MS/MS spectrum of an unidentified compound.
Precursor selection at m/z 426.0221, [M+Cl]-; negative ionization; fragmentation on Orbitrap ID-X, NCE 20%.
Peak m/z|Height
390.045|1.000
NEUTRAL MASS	391.0524
FRAGMENTS	390.045 C16H15F3NO3S2-
FORMULA	C16H16F3NO3S2
RDBE	8
SMILES	O=S(=O)(NC1(c2cccs2)CCOCC1)c1ccc(C(F)(F)F)cc1
